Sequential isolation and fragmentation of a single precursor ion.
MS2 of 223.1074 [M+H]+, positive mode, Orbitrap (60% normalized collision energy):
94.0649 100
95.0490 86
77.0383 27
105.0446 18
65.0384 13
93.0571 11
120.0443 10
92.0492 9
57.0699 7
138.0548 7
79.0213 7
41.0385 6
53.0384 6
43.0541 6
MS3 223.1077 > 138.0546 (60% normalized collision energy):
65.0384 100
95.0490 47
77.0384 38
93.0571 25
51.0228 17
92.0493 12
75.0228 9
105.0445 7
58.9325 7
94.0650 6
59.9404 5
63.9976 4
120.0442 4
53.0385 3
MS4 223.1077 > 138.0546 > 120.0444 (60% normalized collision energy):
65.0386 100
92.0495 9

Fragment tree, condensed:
C11H15N2O3+ -(C4H7NO)-> C7H8NO2+ -(H2O)-> C7H6NO+
{"formula": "C11H14N2O3", "smiles": "CC(C)NC(=O)Nc1ccc(C(=O)O)cc1"}
